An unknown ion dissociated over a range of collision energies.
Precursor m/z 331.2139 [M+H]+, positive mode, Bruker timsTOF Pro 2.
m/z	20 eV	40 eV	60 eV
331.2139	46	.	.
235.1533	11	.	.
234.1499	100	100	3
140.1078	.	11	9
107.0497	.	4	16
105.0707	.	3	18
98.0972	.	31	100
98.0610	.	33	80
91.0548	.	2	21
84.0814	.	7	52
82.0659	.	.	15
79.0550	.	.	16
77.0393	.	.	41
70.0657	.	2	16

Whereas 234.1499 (C14H20NO2+) is the most intense fragment under gentle conditions, 98.0972 (C6H12N+) prevails under harsh ones.
Q: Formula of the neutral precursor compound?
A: C18H26N4O2
Q: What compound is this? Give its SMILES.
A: CCn1ncnc1CN1CC(COc2ccccc2)OC(C)(C)C1
Q: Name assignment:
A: 4-[(1-ethyl-1H-1,2,4-triazol-5-yl)methyl]-2,2-dimethyl-6-(phenoxymethyl)morpholine
